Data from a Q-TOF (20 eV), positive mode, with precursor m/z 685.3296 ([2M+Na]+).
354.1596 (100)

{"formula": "C18H22FN3O2"}
